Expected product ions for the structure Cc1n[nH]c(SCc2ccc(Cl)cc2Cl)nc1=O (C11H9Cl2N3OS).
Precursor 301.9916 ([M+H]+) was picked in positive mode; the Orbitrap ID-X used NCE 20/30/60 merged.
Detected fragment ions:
46.9948: 30 [CH3S+] / 62.0183: 159 / 122.9994: 60 [C7H4Cl+] / 158.9762: 999 [C7H5Cl2+] / 179.9539: 36 / 223.9438: 197 / 301.9920: 75 [C11H10Cl2N3OS+]
